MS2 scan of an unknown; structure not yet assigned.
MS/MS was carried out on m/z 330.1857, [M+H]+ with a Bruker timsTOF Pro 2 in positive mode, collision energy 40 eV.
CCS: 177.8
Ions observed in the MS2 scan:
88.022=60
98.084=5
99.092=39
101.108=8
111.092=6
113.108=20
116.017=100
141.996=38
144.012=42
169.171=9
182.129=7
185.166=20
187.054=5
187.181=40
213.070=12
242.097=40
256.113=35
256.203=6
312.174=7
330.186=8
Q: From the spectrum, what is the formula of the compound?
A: C15H27N3O3S
Q: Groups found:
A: amide; lactam; alcohol; tertiary amine; thioether; piperazine
Q: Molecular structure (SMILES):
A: CC(C)(C)C(O)CN1CCN(C(=O)CN2CSCC2=O)CC1
